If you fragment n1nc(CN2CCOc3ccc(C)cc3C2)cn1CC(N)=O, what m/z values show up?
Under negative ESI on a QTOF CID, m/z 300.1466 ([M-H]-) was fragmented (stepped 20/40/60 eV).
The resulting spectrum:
93.0461 3
105.0345 4 C7H5O-
107.0508 90 C7H7O-
109.0407 100 C5H5N2O-
162.0925 8 C10H12NO-
300.1473 48 C15H18N5O2-
